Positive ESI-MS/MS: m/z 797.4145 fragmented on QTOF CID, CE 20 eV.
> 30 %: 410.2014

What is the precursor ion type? [2M+Na]+
Give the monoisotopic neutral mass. 387.2122
What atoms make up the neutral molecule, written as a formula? C22H27F2N3O
